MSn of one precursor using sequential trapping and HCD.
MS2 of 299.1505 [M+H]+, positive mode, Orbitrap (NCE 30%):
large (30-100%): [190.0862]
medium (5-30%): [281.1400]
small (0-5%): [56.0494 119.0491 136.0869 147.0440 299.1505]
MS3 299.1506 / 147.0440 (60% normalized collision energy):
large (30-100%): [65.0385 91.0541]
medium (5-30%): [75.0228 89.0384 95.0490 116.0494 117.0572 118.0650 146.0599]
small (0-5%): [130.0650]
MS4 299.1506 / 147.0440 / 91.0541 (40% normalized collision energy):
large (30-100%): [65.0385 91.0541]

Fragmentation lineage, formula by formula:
C16H19N4O2+, minus C7H12N4 gives C9H7O2+, minus C2O2 gives C7H7+
FORMULA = C16H18N4O2
SMILES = Cc1cnc(NCCN2Cc3ccccc3OCC2=O)nc1
